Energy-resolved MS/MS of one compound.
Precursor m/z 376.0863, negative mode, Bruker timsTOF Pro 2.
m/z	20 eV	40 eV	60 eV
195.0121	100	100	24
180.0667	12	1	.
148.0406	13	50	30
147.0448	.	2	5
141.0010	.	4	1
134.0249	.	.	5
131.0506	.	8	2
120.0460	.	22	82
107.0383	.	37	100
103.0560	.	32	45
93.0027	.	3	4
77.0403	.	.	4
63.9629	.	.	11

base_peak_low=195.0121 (C9H7O3S-); base_peak_high=107.0383 (C6H5NO-)
ADDUCT: [M-H]-
FORMULA: C18H19NO6S
SMILES: CCS(=O)(=O)c1ccccc1C(=O)Nc1cccc(OCC(=O)OC)c1
NAME: methyl 2-{3-[2-(ethanesulfonyl)benzamido]phenoxy}acetate
